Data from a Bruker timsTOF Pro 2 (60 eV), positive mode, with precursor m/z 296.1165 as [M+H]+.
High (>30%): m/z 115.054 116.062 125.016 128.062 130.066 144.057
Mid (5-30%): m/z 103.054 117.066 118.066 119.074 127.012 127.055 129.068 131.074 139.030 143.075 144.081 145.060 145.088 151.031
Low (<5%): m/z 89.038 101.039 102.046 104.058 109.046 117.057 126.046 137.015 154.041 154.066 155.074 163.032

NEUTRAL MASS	295.1088
PRECURSOR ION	C14H19ClN3O2+
FRAGMENTS	128.062 C10H8+, 116.062 C9H8+, 115.054 C9H7+
DIAGNOSTIC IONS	125.016 = chlorobenzyl
FORMULA	C14H18ClN3O2
RDBE	7
GROUPS	amide; secondary amine; benzene ring; pyrrolidine; aryl chloride
SMILES	CC(NC(=O)C1CNCC1c1ccc(Cl)cc1)C(N)=O
